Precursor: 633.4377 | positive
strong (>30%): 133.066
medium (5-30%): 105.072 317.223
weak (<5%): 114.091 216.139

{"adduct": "[2M+H]+", "formula": "C19H28N2O2", "fragments": "317.223 C19H29N2O2+; 133.066 C9H9O+; 105.072 C8H9+", "smiles": "Cc1cccc(C(=O)N2CCC(N3CCOCC3C)CC2)c1C", "instrument": "Bruker timsTOF Pro 2", "collision_energy": "60 eV", "ccs": "265.0"}
